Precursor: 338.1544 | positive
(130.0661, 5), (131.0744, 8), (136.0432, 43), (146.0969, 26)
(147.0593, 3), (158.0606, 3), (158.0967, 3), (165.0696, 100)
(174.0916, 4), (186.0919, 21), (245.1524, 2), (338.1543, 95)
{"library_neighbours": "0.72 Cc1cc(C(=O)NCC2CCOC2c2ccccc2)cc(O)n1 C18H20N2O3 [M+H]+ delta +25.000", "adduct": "[M+H]+", "formula": "C16H23N3O3S", "smiles": "CCS(=O)(=O)NCCN1CC(=O)Nc2cccc3c2C1CCC3", "name": "N-(2-{12-oxo-10,13-diazatricyclo[7.4.1.0,5,14]tetradeca-1,3,5(14)-trien-10-yl}ethyl)ethane-1-sulfonamide", "instrument": "Bruker timsTOF Pro 2", "collision_energy": "stepped 20/40/60 eV", "ccs": "174.2"}
